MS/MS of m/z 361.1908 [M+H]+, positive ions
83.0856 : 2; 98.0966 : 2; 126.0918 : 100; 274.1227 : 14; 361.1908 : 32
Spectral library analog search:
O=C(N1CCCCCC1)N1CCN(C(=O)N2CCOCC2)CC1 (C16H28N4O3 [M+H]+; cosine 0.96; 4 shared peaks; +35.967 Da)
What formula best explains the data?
C15H28N4O4S
Putative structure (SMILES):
O=C(N1CCCCCC1)N1CCN(S(=O)(=O)N2CCOCC2)CC1
MS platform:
Bruker timsTOF Pro 2
Collision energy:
20 eV
Collision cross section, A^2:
180.4
